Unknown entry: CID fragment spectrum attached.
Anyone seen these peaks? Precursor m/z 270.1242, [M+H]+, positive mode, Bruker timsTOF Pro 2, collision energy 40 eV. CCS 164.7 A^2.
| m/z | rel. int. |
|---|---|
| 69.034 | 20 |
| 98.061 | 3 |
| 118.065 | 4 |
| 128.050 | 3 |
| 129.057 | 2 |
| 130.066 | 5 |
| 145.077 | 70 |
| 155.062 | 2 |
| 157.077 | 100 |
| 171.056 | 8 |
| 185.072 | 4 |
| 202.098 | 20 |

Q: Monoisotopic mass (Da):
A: 269.1164
Q: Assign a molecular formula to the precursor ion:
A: C15H16N3O2+
Q: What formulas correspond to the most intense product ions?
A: 202.098 C11H12N3O+; 157.077 C10H9N2+; 145.077 C9H9N2+
Q: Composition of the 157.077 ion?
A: C10H9N2+
Q: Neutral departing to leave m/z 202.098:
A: C4H4O
Q: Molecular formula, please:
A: C15H15N3O2
Q: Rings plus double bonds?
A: 10
Q: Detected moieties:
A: amide, benzene ring, pyridine
Q: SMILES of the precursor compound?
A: C1CC1C(=O)NCC(=O)Nc1cnc2ccccc2c1
